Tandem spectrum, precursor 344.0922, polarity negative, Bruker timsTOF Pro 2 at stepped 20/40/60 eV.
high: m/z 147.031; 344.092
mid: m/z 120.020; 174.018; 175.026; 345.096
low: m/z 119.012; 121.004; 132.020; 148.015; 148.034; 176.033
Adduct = [M-H]-
Neutral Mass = 345.0993
Formula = C16H16ClN5O2
Rdbe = 11
Smiles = CC(c1ccccc1Cl)N(C)C(=O)Cn1[nH]cc2c(=O)ncnc1-2
Name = N-[1-(2-chlorophenyl)ethyl]-N-methyl-2-{4-oxo-1H,2H,4H-pyrazolo[3,4-d]pyrimidin-1-yl}acetamide
